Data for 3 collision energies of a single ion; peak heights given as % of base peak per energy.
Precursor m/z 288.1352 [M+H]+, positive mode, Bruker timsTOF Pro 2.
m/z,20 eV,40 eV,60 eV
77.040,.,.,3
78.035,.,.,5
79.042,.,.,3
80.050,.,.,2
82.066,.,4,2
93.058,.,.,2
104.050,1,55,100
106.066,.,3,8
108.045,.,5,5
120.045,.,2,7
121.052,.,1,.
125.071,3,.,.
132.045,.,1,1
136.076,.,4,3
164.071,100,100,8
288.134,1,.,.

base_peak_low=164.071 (C9H10NO2+); base_peak_high=104.050 (C7H6N+)
Fragments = 164.071 C9H10NO2+, 104.050 C7H6N+
Formula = C15H17N3O3
Smiles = c1ccc(C(=O)NC(Cc2ccncc2)C(=O)OC)n1C
